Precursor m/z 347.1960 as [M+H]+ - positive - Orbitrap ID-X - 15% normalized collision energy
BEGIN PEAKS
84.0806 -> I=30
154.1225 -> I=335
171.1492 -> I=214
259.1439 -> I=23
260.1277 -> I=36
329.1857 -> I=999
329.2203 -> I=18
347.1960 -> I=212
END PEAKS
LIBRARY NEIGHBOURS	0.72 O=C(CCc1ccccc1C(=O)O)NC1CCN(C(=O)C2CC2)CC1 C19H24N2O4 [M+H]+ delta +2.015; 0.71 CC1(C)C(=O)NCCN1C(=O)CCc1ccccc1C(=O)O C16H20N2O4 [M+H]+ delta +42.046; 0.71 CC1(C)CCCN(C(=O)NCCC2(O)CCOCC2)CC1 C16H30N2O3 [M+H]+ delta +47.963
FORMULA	C19H26N2O4
FRAGMENTS	329.1857 C19H25N2O3+; 171.1492 C9H19N2O+; 154.1225 C9H16NO+
SMILES	CC(C)C(=O)NC1CCCN(C(=O)CCc2ccccc2C(=O)O)C1
